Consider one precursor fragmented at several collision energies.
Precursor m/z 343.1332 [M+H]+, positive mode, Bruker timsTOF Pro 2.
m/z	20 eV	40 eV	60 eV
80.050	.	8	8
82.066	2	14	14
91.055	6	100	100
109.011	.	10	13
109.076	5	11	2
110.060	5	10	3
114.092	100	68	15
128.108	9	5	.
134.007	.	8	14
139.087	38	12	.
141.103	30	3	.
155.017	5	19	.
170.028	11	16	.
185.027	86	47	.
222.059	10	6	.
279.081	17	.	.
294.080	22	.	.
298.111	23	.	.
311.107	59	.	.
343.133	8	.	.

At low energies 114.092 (C6H12NO+) dominates the spectrum; 91.055 (C7H7+) does so at high energies.
1. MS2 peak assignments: 311.107 C14H19N2O4S+, 298.111 C14H20NO4S+, 294.080 C14H16NO4S+, 279.081 C13H15N2O3S+, 185.027 C8H9O3S+, 170.028 C7H8NO2S+, 155.017 C7H7O2S+, 141.103 C7H13N2O+
2. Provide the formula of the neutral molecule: C15H22N2O5S
3. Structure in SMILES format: COCc1ccccc1S(=O)(=O)N1CCCC1(COC)C(N)=O
